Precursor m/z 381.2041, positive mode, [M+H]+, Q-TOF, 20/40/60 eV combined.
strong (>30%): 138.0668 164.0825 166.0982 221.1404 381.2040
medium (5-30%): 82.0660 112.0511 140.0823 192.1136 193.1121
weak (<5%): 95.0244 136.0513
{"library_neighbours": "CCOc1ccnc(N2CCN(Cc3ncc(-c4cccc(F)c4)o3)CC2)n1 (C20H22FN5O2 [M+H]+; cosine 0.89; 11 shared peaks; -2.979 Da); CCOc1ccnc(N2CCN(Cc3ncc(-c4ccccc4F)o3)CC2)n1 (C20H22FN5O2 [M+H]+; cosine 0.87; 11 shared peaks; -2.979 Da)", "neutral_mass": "380.1961", "formula": "C20H24N6O2", "smiles": "CCOc1ccnc(N2CCN(Cc3nc4ccccc4c(=O)n3C)CC2)n1"}
